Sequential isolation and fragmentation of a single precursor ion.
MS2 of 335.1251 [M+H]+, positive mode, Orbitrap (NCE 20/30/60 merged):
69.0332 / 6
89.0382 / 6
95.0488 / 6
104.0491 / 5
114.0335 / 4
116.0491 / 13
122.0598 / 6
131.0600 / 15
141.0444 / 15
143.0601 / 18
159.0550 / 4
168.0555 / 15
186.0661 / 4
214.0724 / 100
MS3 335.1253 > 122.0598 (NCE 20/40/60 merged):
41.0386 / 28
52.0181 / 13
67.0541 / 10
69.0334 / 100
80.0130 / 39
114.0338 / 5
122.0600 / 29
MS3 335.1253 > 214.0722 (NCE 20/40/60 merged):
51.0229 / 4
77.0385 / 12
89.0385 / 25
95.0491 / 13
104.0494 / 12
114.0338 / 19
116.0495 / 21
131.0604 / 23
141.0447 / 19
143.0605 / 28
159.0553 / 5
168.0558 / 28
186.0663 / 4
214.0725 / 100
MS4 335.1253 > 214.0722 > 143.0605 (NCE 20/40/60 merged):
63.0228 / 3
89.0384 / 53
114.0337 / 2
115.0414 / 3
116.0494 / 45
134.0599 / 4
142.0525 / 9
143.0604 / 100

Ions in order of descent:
C17H15N6O2+ -(C10H7N5O)-> C7H8NO+
C17H15N6O2+ -(C7H7NO)-> C10H8N5O+
Predicted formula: C17H14N6O2
Structure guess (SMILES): O=c1c2nnn(-c3ccccc3)c2ncn1Cc1cnoc1C1CC1
